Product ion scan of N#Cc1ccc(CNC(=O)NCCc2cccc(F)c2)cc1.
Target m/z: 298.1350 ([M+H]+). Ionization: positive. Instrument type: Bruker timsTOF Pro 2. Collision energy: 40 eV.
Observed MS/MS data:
over 30% at m/z 103.0548 / 116.0500 / 123.0611.
5 to 30% at m/z 77.0395 / 89.0390.
